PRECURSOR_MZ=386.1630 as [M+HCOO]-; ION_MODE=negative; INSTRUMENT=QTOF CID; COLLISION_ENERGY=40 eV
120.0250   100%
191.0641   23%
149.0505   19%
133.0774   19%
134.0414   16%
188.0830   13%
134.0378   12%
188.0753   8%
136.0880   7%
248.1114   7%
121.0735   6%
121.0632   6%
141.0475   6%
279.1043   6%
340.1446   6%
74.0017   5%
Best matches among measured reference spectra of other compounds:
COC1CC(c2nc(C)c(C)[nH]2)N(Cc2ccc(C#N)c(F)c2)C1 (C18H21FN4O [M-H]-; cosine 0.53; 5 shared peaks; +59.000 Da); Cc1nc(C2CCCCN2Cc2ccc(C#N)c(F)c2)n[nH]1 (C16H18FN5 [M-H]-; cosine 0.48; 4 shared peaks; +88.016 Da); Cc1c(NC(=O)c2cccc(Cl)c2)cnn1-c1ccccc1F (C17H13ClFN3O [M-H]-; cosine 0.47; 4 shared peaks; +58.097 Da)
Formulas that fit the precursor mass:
C18H20FN5O (-1.1 ppm), C13H20F5N5 (+2.7 ppm), C14H28FNO5S (-7.1 ppm); 37 CHNOPSFCl formulas within 10 ppm
Write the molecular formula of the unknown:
C18H20FN5O
Determine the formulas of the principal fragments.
188.0830 C10H10N3O-, 149.0505 C8H6FN2-, 134.0414 C8H5FN-, 133.0774 C8H9N2-, 120.0250 C7H3FN-
Which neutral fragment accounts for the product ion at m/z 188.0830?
C9H11FN2O2
In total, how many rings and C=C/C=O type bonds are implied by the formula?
11
Substructures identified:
lactam, secondary amine, nitrile, benzene ring, pyrazole, aryl fluoride
Record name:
2-fluoro-4-({[(2R,3R)-1-methyl-2-(1-methyl-1H-pyrazol-5-yl)-6-oxopiperidin-3-yl]amino}methyl)benzonitrile
Enter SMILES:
CN1C(=O)CCC(NCc2ccc(C#N)c(F)c2)C1c1ccnn1C
